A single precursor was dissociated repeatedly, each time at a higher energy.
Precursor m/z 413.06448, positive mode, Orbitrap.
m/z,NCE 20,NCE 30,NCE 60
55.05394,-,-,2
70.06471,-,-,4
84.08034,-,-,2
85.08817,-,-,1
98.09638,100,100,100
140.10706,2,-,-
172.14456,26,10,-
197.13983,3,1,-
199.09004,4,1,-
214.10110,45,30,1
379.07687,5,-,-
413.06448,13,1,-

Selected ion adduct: [M+H]+. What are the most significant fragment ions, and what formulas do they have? 214.10110 C9H16N3OS+, 172.14456 C8H18N3O+, 98.09638 C6H12N+. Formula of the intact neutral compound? C16H21BrN4O2S. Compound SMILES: O=C(CCN1CCCCC1)NNC(=S)NC(=O)c1ccc(Br)cc1.
